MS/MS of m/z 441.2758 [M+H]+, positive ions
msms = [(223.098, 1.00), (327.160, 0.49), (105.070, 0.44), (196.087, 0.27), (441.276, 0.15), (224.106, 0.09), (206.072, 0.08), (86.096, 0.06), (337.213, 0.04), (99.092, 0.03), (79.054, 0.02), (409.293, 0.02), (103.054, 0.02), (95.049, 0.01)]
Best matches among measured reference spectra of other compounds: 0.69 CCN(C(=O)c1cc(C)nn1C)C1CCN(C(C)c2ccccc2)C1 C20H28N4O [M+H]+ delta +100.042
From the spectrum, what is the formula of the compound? C27H32N6
How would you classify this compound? Organoheterocyclic compounds > Pyrroles > Substituted pyrroles
Molecular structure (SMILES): CCN1CCN(Cc2ccc(-c3cc4c(NC(C)c5ccccc5)ncnc4[nH]3)cc2)CC1
MS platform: Orbitrap ID-X
Which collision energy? merged NCE 20/30/60
